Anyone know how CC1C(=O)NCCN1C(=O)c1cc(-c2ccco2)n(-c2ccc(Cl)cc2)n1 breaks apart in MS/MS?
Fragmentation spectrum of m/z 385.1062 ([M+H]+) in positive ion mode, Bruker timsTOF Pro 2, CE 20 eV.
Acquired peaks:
{"peaks": {"271.028": 100,"289.038": 4,"314.070": 48,"339.101": 2,"357.112": 87,"385.107": 80}}
Ion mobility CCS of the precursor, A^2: 195.3
